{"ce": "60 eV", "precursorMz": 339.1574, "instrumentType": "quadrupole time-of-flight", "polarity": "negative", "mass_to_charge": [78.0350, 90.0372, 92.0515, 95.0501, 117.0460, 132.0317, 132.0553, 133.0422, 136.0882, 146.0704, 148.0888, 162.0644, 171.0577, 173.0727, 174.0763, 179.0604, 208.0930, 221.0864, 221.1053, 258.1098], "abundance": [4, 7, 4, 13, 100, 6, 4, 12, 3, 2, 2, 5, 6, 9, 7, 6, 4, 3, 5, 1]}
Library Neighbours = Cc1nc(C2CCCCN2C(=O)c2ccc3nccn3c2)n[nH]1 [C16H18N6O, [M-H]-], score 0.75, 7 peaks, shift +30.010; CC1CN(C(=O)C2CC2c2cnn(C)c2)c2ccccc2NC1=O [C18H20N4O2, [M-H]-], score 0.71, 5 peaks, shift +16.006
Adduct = [M-H]-
Neutral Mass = 340.1648
Candidate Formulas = C17H20N6O2 (-0.3 ppm), C17H22F6 (+6.2 ppm), C15H19F3N6 (+6.9 ppm), C21H24O4 (-8.2 ppm); 44 CHNOPSFCl formulas within 10 ppm
Formula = C17H20N6O2
Smiles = COCc1n[nH]c(C2CCCCN2C(=O)c2ccc3cncn3c2)n1
